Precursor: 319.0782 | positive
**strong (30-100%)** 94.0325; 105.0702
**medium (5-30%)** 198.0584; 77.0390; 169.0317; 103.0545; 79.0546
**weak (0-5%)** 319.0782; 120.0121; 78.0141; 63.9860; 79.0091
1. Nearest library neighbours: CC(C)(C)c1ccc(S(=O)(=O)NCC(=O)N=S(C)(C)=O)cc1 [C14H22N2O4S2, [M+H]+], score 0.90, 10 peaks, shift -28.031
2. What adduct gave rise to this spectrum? [M+H]+
3. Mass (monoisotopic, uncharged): 318.0708
4. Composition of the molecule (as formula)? C12H18N2O4S2
5. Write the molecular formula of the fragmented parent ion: C12H19N2O4S2+
6. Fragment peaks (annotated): 198.0584 C9H12NO2S+; 105.0702 C8H9+; 94.0325 C2H8NOS+
7. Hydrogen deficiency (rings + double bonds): 5
8. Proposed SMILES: CCc1ccccc1S(=O)(=O)NCC(=O)N=S(C)(C)=O
9. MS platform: Bruker timsTOF Pro 2
10. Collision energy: 20/40/60 eV combined
11. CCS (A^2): 171.9
